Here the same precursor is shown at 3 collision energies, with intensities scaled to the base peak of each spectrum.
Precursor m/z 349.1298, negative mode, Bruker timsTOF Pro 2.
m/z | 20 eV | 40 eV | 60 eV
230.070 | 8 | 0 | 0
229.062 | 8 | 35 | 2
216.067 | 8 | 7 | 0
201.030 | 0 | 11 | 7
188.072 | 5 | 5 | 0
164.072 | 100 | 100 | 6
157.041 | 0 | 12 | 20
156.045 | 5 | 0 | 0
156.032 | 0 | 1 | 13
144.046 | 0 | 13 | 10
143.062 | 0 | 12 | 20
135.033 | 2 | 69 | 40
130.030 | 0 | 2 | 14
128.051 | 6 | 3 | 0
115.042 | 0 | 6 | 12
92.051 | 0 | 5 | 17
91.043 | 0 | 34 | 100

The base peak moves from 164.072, C9H10NO2-, at the lowest energy to 91.043, C6H5N-, at the highest.
{"adduct": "[M-H]-", "fragments": "164.072 C9H10NO2-; 144.046 C9H6NO-; 143.062 C9H7N2-; 130.030 C8H4NO-; 115.042 C8H5N-; 92.051 C6H6N-; 91.043 C6H5N-", "formula": "C19H18N4O3", "smiles": "CCOC(=O)c1ccc(NC(=O)c2cn(Cc3ccccc3)nn2)cc1"}
